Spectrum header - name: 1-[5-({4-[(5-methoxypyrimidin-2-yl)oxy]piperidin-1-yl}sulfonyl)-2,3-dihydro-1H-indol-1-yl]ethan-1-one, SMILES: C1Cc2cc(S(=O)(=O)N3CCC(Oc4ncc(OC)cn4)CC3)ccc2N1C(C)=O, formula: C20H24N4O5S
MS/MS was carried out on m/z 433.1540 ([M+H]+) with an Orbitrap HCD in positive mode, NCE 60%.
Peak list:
160.0757 999
134.0599 592
127.0501 237
118.0650 153
176.0707 91
224.0379 90
188.0820 66
82.0649 49
150.0550 43
